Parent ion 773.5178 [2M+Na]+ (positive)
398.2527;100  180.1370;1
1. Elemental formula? C20H33N5O2
2. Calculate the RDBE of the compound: 7
3. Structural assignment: Cc1cc(CNC(=O)N2CCCC(CO)(C(C)C)C2)nc(N2CCCC2)n1
4. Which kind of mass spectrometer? Bruker timsTOF Pro 2
5. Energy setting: 20/40/60 eV combined
6. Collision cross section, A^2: 267.3
